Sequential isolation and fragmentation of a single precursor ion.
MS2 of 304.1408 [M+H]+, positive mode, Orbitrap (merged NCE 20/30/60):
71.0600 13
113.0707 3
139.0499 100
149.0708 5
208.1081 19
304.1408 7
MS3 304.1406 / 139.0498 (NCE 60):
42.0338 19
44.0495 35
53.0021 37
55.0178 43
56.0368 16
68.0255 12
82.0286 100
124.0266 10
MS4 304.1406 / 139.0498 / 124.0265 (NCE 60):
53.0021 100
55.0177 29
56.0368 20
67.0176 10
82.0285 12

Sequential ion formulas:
C14H18N5O3+, minus C8H11N3O gives C6H7N2O2+, minus CH3 gives C5H4N2O2+
{"formula": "C14H17N5O3", "smiles": "COc1nn(C)cc1C(=O)N1CCC(Oc2cccnn2)C1"}
